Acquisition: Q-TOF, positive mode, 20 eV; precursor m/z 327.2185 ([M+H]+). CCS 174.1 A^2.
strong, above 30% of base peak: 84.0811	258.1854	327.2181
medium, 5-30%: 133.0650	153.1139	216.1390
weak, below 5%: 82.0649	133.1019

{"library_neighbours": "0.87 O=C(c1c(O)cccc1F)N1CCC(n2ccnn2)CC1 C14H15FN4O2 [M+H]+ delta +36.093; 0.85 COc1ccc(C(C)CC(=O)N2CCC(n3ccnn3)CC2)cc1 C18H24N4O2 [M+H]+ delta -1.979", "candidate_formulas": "C11H28ClFN8 (+0.8 ppm), C19H26N4O (+1.7 ppm), C9H24F2N10O (+2.9 ppm); 21 CHNOPSFCl formulas within 10 ppm", "formula": "C19H26N4O", "fragments": "258.1854 C17H24NO+, 153.1139 C7H13N4+, 84.0811 C5H10N+", "name": "3-[4-(propan-2-yl)phenyl]-1-[4-(1H-1,2,3-triazol-1-yl)piperidin-1-yl]propan-1-one", "smiles": "CC(C)c1ccc(CCC(=O)N2CCC(n3ccnn3)CC2)cc1"}
